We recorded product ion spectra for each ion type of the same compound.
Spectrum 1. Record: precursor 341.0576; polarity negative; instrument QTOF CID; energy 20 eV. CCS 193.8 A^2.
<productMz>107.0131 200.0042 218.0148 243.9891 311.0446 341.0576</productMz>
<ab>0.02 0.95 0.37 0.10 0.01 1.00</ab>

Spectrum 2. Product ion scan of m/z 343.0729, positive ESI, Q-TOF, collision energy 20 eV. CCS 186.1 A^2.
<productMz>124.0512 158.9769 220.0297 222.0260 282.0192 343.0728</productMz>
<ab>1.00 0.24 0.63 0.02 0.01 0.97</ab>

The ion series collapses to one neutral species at 342.0649 from 341.0576 as [M-H]-; 342.0656 from 343.0729 as [M+H]+.
Elemental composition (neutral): C14H16Cl2N4O2
What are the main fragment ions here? from the [M+H]+ precursor, 220.0297 C9H12Cl2NO+, 158.9769 C7H5Cl2+, 124.0512 C5H6N3O+
Annotation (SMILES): C(O)CN(Cc1ccc(Cl)c(Cl)c1)C(=O)Nc1cnn(C)c1
